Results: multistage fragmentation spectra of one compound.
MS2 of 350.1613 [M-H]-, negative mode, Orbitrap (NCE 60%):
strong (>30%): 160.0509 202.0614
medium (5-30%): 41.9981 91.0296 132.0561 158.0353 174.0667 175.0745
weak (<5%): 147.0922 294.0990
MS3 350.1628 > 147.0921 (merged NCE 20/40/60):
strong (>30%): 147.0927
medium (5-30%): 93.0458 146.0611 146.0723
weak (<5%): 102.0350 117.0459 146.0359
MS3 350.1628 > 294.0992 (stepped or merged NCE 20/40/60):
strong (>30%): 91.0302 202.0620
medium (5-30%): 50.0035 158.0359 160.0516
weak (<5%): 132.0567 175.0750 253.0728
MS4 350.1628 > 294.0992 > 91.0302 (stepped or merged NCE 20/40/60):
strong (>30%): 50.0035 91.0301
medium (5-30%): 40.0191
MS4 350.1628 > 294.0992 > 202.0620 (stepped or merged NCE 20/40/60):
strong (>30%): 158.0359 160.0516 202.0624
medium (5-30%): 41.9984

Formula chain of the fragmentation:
C19H20N5O2- -(C10H9N3O2)-> C9H11N2-
C19H20N5O2- -(C4H8)-> C15H12N5O2- -(C10H9N3O2)-> C5H3N2-
C19H20N5O2- -(C4H8)-> C15H12N5O2- -(C5H4N2)-> C10H8N3O2-
Formula: C19H21N5O2
Smiles: Cc1ccc(-c2[nH]nc(NC(=O)c3ccc(NCC4CC4)nc3)c2C)o1
